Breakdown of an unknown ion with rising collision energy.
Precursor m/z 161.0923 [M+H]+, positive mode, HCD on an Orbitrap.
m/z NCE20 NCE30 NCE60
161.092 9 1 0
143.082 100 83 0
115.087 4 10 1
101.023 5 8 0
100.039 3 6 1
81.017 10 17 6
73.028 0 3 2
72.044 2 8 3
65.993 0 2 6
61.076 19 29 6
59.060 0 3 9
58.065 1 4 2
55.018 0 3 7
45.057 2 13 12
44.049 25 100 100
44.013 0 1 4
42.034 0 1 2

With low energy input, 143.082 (C6H11N2O2+) is the prominent product ion; with high energy input, 44.049 (C2H6N+) is.
1. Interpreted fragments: 143.082 C6H11N2O2+; 115.087 C5H11N2O+; 61.076 C2H9N2+; 45.057 C2H7N+; 44.049 C2H6N+
2. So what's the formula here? C6H12N2O3
3. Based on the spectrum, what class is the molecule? Lipids and lipid-like molecules > Fatty Acyls > Fatty acids and conjugates
4. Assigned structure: CN(C)NC(=O)CCC(=O)O
5. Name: Daminozide
